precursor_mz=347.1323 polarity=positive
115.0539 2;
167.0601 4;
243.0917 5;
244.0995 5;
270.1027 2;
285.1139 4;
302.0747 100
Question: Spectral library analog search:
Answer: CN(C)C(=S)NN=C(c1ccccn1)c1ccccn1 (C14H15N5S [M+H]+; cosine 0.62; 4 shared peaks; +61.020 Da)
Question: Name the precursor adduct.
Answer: [M+H]+
Question: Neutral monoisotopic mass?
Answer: 346.1252
Question: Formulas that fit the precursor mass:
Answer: C20H18N4S (-0.6 ppm), C9H23FN6O3S2 (-2.0 ppm), C15H21F2N2O3P (-2.2 ppm), C10H27N4O3PS2 (-3.5 ppm), C17H19FN4OS (-3.9 ppm); 40 CHNOPSFCl formulas within 5 ppm
Question: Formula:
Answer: C20H18N4S
Question: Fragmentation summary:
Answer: 302.0747 C18H12N3S+, 244.0995 C17H12N2+, 243.0917 C17H11N2+, 167.0601 C11H7N2+
Question: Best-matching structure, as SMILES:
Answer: c1ccc2[nH]c3c(-c4ccc(NC(=S)NCC)cc4)nccc3c2c1
Question: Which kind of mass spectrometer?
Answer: Orbitrap ID-X
Question: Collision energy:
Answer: NCE 60
